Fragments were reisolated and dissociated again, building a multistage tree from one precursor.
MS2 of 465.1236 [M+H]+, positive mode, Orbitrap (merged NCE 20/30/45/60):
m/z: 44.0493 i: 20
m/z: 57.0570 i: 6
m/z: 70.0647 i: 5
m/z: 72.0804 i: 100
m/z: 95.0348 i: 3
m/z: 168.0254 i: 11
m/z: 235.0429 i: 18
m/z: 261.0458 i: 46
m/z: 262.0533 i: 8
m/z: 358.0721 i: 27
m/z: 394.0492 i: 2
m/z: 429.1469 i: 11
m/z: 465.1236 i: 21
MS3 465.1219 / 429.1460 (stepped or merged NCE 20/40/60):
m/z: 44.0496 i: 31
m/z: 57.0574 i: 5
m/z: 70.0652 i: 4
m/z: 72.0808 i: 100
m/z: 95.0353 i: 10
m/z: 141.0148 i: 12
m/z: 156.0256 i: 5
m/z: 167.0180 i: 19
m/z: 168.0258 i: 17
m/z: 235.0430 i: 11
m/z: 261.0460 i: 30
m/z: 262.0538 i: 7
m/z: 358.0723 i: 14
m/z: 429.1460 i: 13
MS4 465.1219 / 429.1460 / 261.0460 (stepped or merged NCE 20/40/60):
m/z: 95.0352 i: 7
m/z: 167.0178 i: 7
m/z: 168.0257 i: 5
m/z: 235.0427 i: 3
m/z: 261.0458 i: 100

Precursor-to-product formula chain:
C18H19ClF5N6O+, minus ClH gives C18H18F5N6O+
1. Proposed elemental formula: C18H18ClF5N6O
2. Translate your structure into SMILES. c1(F)cc(OCCCNC)cc(F)c1-c1c(Cl)nc2ncnn2c1NC(C)C(F)(F)F
3. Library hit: Cevipabulin
